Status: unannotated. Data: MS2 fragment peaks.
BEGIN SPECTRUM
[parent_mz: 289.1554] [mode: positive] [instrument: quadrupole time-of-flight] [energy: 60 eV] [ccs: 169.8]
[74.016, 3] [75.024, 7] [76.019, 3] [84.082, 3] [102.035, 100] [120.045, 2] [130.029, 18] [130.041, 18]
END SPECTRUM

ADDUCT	[M+H]+
FORMULA	C16H20N2O3
SMILES	COCC1CN(C(=O)c2ccc(C#N)cc2)CC(C)(C)O1
